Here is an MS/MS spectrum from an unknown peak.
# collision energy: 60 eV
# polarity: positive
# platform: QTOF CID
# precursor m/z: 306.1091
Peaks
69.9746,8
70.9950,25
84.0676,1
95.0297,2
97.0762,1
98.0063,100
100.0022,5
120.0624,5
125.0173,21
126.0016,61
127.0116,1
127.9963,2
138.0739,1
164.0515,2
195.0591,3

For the [M+H]+ case the neutral comes to 306.1091 - 1.0073 = 305.1018 Da.
My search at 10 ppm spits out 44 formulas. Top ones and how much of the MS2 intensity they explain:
C12H17F2N3O2S +2.8 ppm, 100%
C15H16FN3OS +6.6 ppm, 96%
C11H19N3O5S -8.9 ppm, 96%
m/z 120.0624 fits C5H8F2N+ from C12H17F2N3O2S but has no sub-formula in C11H19N3O5S.
The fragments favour C12H17F2N3O2S (+2.8 ppm; RDBE 5).
Consistent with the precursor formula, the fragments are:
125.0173 C5H5N2S+, loss of C7H13F2NO2
120.0624 C5H8F2N+, loss of C7H10N2O2S
98.0063 C4H4NS+, loss of C8H14F2N2O2
Substructures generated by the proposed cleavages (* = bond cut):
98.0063 *c1cc(C)sn1
The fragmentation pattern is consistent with Cc1cc(C(=O)N2CCN(CC(F)(F)CO)CC2)ns1, formula C12H17F2N3O2S.
